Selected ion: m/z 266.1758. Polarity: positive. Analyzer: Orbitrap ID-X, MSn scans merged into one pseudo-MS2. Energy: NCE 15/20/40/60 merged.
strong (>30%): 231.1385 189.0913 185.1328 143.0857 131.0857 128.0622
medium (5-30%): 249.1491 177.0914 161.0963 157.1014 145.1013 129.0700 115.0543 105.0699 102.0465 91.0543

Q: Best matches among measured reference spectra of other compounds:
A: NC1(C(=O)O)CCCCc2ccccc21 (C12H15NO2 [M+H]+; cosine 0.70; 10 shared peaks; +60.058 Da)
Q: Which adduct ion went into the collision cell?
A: [M+NH4]+
Q: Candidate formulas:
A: C8H20N6OS (+0.2 ppm), C12H21FO4 (-1.7 ppm), C15H20O3 (+2.9 ppm), C13H22F2S (+3.8 ppm)
Q: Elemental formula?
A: C15H20O3
Q: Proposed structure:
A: C=C1C(=O)OC23C1CCC(C)C2CCC1(C)OC13
Q: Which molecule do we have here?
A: Arteannuin B
Q: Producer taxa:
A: Artemisia annua, Artemisia carvifolia, Artemisia apiacea
